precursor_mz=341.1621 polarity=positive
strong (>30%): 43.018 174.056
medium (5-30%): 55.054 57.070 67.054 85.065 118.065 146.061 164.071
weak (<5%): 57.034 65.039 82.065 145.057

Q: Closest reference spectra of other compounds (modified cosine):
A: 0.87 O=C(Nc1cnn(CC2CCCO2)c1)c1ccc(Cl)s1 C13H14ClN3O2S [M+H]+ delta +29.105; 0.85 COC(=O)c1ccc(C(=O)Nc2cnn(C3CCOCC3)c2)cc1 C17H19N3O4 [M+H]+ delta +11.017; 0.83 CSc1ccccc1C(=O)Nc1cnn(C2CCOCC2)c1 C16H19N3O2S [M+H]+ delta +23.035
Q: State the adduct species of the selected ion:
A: [M+H]+
Q: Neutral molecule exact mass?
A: 340.1535
Q: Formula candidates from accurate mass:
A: C13H23F3N4OS (+1.0 ppm), C16H17FN8 (-3.5 ppm), C18H20N4O3 (+3.8 ppm), C18H20F4N2 (-4.2 ppm); 24 CHNOPSFCl formulas within 5 ppm
Q: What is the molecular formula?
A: C18H20N4O3
Q: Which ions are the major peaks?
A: 174.056 C10H8NO2+; 146.061 C9H8NO+; 118.065 C8H8N+; 85.065 C5H9O+; 67.054 C5H7+; 57.070 C4H9+; 55.054 C4H7+; 43.018 C2H3O+
Q: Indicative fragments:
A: 57.070 = butyl cation
Q: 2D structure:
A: O=C1CCc2cc(C(=O)Nc3cnn(CC4CCCO4)c3)ccc2N1
Q: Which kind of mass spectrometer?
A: Orbitrap ID-X
Q: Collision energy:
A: 60% (normalized)
